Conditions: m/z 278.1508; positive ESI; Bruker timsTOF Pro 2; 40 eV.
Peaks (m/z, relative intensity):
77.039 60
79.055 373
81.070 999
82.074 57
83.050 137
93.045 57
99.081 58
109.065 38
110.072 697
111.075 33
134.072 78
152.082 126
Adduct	[M+H]+
Formula	C14H19N3O3
Smiles	C1(C(=O)Nc2ncccc2NC(C)=O)CCCOCC1
Name	N-(3-acetamidopyridin-2-yl)oxepane-4-carboxamide
